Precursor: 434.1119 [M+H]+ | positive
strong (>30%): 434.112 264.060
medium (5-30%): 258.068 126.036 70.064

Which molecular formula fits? C16H21F2N5O3S2
Interpreted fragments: 70.064 C4H8N+
Hydrogen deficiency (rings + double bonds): 8
What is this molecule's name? 1-{[1-(DIFLUOROMETHYL)-5-METHYL-1H-PYRAZOL-4-YL]SULFONYL}-N-[2-(2-METHYL-1,3-THIAZOL-4-YL)ETHYL]PROLINAMIDE
Structure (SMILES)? Cc1nc(CCNC(=O)C2CCCN2S(=O)(=O)c2cnn(C(F)F)c2C)cs1
Instrument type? Orbitrap ID-X
Which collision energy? 20% (normalized)
